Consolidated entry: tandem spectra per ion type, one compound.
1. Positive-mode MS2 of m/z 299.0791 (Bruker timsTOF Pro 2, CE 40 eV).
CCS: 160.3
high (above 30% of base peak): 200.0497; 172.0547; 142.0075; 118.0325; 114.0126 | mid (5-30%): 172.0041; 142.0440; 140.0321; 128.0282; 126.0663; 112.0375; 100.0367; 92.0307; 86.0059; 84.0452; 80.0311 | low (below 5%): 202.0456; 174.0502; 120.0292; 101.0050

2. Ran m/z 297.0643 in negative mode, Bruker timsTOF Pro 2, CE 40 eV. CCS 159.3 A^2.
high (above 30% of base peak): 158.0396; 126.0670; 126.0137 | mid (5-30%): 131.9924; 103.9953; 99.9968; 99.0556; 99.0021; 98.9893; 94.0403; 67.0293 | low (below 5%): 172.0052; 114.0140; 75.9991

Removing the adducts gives 298.0718 from 299.0791 as [M+H]+; 298.0716 from 297.0643 as [M-H]-.
Best-fit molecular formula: C9H13F3N4O2S
For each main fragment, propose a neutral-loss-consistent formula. from the [M-H]- precursor, 158.0396 C5H8N3OS-; 126.0670 C5H8N3O-; 103.9953 C3F2NO-; 99.9968 C2H2N3S-; 99.0021 C3H3N2S-
What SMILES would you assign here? COCCn1cnnc1SCC(=O)NCC(F)(F)F
